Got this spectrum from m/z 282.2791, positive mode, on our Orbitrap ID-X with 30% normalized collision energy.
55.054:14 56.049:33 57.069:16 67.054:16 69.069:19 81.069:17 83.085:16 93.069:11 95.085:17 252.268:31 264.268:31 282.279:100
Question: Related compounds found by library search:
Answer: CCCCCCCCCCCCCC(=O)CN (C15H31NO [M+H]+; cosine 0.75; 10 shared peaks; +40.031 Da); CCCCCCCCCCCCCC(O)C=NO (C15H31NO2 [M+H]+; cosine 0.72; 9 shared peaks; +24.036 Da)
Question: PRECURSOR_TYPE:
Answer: [M+H-H2O]+
Question: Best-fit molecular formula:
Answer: C18H37NO2
Question: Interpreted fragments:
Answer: 264.268 C18H34N+, 252.268 C17H34N+, 95.085 C7H11+, 83.085 C6H11+, 81.069 C6H9+, 69.069 C5H9+, 67.054 C5H7+, 56.049 C3H6N+
Question: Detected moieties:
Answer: alcohol, primary amine, long alkyl chain
Question: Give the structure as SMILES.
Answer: CCCCCCCCCCCCCC=CC(O)C(N)CO
Question: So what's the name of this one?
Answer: sphingosine
Question: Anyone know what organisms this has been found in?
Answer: Homo sapiens
